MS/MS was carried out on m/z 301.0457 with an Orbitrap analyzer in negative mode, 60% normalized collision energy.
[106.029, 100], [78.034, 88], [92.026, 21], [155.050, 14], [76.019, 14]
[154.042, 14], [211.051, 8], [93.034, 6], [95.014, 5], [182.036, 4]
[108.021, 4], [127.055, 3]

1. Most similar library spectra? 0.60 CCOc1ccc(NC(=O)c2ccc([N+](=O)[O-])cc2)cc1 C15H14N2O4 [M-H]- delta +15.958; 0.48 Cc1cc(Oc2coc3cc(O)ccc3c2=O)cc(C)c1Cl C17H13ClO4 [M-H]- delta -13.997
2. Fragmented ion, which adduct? [M-H]-
3. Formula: C14H10N2O6
4. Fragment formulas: 211.051 C12H7N2O2-; 108.021 C6H4O2-; 106.029 C6H4NO-; 93.034 C6H5O-; 92.026 C6H4O-
5. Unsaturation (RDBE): 11
6. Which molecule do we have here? Olsalazine
7. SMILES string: O=C(O)c1cc(N=Nc2ccc(O)c(C(=O)O)c2)ccc1O
